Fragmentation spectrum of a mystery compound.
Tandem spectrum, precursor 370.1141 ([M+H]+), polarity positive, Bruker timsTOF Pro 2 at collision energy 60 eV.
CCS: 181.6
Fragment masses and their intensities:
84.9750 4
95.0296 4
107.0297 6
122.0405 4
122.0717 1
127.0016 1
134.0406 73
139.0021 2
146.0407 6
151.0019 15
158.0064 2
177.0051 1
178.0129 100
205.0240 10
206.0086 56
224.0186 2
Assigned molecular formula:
C18H16FN5OS
What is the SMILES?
c1nccnc1N1CCN(C(=O)c2csc(-c3ccc(F)cc3)n2)CC1
Which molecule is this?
2-{4-[2-(4-fluorophenyl)-1,3-thiazole-4-carbonyl]piperazin-1-yl}pyrazine
